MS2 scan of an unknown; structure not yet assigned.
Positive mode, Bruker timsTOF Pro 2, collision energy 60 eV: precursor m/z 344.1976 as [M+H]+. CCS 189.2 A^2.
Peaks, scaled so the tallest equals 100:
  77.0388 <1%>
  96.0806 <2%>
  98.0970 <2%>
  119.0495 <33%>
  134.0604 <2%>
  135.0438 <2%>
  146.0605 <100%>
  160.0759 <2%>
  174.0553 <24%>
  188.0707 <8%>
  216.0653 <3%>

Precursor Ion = C19H26N3O3+
Fragments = 188.0707 C11H10NO2+; 174.0553 C10H8NO2+; 146.0605 C9H8NO+
Formula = C19H25N3O3
Smiles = CNCC1CCCN(C(=O)c2nc(-c3ccc(OC)cc3)oc2C)C1
Name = ({1-[2-(4-methoxyphenyl)-5-methyl-1,3-oxazole-4-carbonyl]piperidin-3-yl}methyl)(methyl)amine
